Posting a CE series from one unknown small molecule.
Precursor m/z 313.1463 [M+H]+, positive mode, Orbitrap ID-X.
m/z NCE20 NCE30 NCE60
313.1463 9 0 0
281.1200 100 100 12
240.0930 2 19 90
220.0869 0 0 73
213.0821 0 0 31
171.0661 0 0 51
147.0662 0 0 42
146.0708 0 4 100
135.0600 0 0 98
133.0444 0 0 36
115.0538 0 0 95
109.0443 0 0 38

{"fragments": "281.1200 C16H14FN4+; 171.0661 C9H7N4+; 147.0662 C7H7N4+; 135.0600 C9H8F+; 133.0444 C9H6F+; 115.0538 C9H7+; 109.0443 C7H6F+", "formula": "C17H17FN4O", "smiles": "COC(C)(CNc1ncnc2ncccc12)c1ccccc1F"}
